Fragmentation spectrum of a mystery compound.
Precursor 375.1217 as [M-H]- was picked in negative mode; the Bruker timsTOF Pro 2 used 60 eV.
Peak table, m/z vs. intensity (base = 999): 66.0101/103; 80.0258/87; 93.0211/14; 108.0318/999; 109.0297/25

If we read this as [M-H]-, the neutral should be 375.1217 + 1.0073 = 376.1290 Da.
Formula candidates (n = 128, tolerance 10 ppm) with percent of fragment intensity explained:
C13H22Cl2N8O -1.0 ppm, 100%
C16H17FN6O4 -1.5 ppm, 100%
C19H16N6O3 +1.6 ppm, 100%
C11H17F5N6O3 +2.0 ppm, 100%
C15H21FN2O8 +2.1 ppm, 100%
Fragment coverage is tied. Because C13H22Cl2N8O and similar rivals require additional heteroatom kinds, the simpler C19H16N6O3 is chosen (+1.6 ppm; RDBE 15).
Identify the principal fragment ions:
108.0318 C3H2N5-, loss of C16H13NO3
66.0101 C2N3-, loss of C17H15N3O3
Verdict: c1cccc(Oc2ccc(NC(=O)CCc3nc(-c4nnc[nH]4)no3)cc2)c1 (formula C19H16N6O3).
